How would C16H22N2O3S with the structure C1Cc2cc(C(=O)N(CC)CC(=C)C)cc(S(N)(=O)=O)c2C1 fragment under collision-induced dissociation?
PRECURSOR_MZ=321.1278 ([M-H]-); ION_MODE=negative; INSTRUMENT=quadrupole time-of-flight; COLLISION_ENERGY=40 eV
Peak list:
strong (>30%): 321.1290 [C16H21N2O3S-] 195.0360 [C9H9NO2S-] 79.9814 [H2NO2S-]
medium (5-30%): 293.0940 [C14H17N2O3S-] 276.0701 [C14H14NO3S-] 265.0651 [C12H13N2O3S-] 212.1092 [C14H14NO-] 131.0742 78.9737 [HNO2S-]
weak (<5%): 249.0326 [C11H9N2O3S-] 234.0203 201.1030 186.0918 [C12H12NO-] 170.0966 [C12H12N-] 132.0572 77.9651 [NO2S-] 61.9699 [NOS-]
